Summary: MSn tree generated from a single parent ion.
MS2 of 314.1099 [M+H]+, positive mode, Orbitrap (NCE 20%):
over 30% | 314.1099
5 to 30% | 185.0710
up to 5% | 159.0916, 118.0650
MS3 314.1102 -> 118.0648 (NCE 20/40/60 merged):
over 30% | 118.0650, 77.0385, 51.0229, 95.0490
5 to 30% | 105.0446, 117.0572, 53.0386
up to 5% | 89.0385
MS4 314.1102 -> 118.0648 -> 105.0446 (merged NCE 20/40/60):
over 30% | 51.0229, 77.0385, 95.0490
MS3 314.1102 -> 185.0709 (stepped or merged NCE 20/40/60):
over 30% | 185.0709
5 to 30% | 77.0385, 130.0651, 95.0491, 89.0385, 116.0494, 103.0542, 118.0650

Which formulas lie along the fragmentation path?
C17H14F2N3O+ -(C6H5F2N)-> C11H9N2O+
- Give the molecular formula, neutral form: C17H13F2N3O
- Name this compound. N-(3,5-difluorophenyl)-5-methyl-1-phenyl-1H-pyrazole-4-carboxamide
- Candidate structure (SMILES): c1nn(-c2ccccc2)c(C)c1C(=O)Nc1cc(F)cc(F)c1
